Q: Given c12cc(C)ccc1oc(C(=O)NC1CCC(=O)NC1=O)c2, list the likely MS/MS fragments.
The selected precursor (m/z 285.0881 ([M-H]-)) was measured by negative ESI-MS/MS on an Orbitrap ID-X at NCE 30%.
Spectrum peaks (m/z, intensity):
MZ	RA
41.998	463
82.029	252
97.040	107
110.024	169
131.050	410
153.030	1000
285.088	405
